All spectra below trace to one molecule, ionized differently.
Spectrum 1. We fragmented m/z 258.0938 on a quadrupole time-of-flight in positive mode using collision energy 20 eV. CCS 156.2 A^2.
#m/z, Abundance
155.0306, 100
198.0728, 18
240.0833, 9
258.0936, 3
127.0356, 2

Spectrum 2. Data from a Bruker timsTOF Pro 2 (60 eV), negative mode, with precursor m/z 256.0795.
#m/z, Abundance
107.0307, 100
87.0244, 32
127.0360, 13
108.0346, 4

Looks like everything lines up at 257.0865 from 258.0938 as [M+H]+; 257.0868 from 256.0795 as [M-H]- neutral.
formula	C12H13F2NO3
fragments	from the [M-H]- precursor, 127.0360 C7H5F2-, 107.0307 C7H4F-, 87.0244 C7H3-
smiles	CN(CCC(=O)O)C(=O)c1ccc(C(F)F)cc1
